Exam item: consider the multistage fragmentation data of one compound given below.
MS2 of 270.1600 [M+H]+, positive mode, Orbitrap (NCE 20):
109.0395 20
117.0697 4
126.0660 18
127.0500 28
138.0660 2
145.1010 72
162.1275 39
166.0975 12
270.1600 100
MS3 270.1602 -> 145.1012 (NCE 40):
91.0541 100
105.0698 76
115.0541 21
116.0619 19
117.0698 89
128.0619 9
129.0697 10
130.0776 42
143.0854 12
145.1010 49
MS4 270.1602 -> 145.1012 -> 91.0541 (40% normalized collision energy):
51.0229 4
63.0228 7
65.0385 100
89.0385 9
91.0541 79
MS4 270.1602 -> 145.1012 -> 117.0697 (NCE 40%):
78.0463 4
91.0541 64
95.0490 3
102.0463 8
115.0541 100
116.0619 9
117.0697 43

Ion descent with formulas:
C16H20N3O+ -(C5H7N3O)-> C11H13+ -(C4H6)-> C7H7+
C16H20N3O+ -(C5H7N3O)-> C11H13+ -(C2H4)-> C9H9+
What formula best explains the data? C16H19N3O
What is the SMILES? CCC1Cc2ccccc2CN1C(=O)c1cc(C)[nH]n1
